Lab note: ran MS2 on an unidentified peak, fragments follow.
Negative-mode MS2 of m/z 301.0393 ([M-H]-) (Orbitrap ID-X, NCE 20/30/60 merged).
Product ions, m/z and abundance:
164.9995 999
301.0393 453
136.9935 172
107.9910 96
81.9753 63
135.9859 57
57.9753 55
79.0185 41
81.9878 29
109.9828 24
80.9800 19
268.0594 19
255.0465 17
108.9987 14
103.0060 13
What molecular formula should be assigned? C13H10N4O3S. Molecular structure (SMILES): O=[N+]([O-])c1ccc(CSc2n[nH]c(-c3ccco3)n2)cc1.
